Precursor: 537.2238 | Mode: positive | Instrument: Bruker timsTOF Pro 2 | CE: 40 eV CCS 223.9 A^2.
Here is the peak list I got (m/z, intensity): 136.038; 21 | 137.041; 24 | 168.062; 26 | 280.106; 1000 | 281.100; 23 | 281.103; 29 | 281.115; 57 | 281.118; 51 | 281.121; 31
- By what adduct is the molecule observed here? [2M+Na]+
- What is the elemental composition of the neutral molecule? C14H15N3O2
- Annotated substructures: amide; benzene ring; pyridine
- Output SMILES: CC(=O)NCCC(=O)Nc1cccc2cccnc12
